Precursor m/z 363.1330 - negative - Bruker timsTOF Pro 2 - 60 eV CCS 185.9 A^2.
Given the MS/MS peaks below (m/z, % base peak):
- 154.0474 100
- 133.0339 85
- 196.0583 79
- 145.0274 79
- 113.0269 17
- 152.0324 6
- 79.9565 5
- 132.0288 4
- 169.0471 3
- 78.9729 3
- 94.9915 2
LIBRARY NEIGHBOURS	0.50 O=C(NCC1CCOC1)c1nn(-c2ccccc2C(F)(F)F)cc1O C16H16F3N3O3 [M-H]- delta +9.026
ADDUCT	[M-H]-
NEUTRAL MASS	364.1399
FORMULA	C19H19F3N2O2
PRECURSOR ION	C19H18F3N2O2-
FRAGMENTS	196.0583 C10H8F2NO-; 169.0471 C9H7F2O-; 154.0474 C8H6F2N-; 145.0274 C7H4F3-; 133.0339 C8H4FN-; 113.0269 C8H3N-
RDBE	10
NAME	3-acetamido-3-phenyl-N-{[4-(trifluoromethyl)phenyl]methyl}propanamide
SMILES	CC(=O)NC(CC(=O)NCc1ccc(C(F)(F)F)cc1)c1ccccc1
